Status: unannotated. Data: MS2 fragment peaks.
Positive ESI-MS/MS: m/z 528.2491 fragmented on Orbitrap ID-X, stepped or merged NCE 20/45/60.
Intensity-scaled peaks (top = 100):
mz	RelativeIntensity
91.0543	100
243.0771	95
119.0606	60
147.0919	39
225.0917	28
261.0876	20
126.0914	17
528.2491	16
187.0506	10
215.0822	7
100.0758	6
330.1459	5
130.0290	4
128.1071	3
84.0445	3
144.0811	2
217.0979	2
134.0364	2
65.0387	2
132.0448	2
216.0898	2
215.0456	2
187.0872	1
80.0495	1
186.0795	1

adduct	[M+H]+
formula	C31H33N3O5
smiles	Cc1cc(C(O)=C2C(=O)C(=O)N(CCCN3CCOCC3)C2c2ccncc2)ccc1OCc1ccccc1
